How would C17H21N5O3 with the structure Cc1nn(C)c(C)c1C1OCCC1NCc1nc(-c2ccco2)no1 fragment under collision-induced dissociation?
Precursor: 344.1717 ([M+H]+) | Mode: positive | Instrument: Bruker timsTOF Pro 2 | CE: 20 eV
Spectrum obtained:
344.172 = 680 / 326.162 = 750 / 314.162 = 346 / 308.151 = 184 / 298.167 = 88
234.088 = 767 / 208.145 = 517 / 206.093 = 637 / 190.134 = 336 / 179.119 = 999
178.134 = 231 / 153.066 = 76 / 151.087 = 356 / 123.092 = 336 / 111.092 = 755
98.061 = 199
Ion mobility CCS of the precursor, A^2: 169.4
